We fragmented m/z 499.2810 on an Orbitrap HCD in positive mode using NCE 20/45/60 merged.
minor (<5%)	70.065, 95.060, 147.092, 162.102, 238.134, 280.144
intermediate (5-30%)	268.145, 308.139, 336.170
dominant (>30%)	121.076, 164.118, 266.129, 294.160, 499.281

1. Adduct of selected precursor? [M+H]+
2. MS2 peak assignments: 294.160 C18H20N3O+, 266.129 C16H16N3O+, 164.118 C9H14N3+
3. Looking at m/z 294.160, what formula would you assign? C18H20N3O+
4. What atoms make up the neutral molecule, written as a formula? C29H34N6O2
5. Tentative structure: CCOc1nc2c(c(C)nn2-c2cccc(C)c2)c(C)c1CCC(=O)N1CCN(c2ccccn2)CC1
